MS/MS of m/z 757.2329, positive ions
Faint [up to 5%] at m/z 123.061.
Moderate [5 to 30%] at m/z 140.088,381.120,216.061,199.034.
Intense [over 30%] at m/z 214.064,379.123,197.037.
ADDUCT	[2M+H]+
NEUTRAL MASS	378.1146
FORMULA	C19H20ClFN2O3
PRECURSOR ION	C38H41Cl2F2N4O6+
INSTRUMENT	Bruker timsTOF Pro 2
COLLISION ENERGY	40 eV
CCS	259.9
